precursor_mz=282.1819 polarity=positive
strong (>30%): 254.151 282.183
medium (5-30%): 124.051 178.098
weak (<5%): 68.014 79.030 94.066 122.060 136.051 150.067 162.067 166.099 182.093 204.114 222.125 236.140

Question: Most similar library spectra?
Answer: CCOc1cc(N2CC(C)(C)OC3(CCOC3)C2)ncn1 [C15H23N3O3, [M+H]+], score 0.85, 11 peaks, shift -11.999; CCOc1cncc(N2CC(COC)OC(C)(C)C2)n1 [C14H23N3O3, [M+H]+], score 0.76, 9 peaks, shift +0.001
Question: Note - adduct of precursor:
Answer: [M+H]+
Question: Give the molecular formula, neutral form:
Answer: C14H23N3O3
Question: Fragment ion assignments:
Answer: 254.151 C12H20N3O3+, 236.140 C12H18N3O2+, 178.098 C9H12N3O+, 150.067 C7H8N3O+, 124.051 C5H6N3O+
Question: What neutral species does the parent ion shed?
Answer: C2H4 (ethylene) to 254.151, C2H6O (ethanol) to 236.140
Question: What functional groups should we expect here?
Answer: methoxy, morpholine, pyrimidine
Question: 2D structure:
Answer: CCOc1cc(N2CC(COC)OC(C)(C)C2)ncn1
Question: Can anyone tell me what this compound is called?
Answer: 4-(6-ethoxypyrimidin-4-yl)-6-(methoxymethyl)-2,2-dimethylmorpholine
Question: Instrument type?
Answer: Bruker timsTOF Pro 2
Question: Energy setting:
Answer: stepped 20/40/60 eV
Question: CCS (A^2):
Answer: 169.0
